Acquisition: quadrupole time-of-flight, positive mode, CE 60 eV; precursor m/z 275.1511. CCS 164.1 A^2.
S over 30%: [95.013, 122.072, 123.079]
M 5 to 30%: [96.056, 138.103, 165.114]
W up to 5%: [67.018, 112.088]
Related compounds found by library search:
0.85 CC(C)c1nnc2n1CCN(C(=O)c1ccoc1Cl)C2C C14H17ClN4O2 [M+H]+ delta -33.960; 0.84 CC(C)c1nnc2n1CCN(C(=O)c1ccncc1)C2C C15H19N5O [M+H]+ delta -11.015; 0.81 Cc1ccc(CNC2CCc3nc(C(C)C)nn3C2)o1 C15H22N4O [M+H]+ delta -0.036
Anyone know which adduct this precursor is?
[M+H]+
Candidate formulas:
C9H21F3N4S (-0.3 ppm), C12H23N2O3P (-2.9 ppm), C14H18N4O2 (+3.1 ppm), C11H22ClF3N2 (+5.3 ppm); 13 CHNOPSFCl formulas within 10 ppm
Which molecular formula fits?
C14H18N4O2
Report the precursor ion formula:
C14H19N4O2+
Major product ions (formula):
165.114 C8H13N4+, 138.103 C7H12N3+, 122.072 C6H8N3+, 96.056 C4H6N3+, 95.013 C5H3O2+, 67.018 C4H3O+
How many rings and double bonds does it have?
8
Candidate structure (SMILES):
n1nc(C(C)C)n2c1C(C)N(C(=O)c1ccoc1)CC2
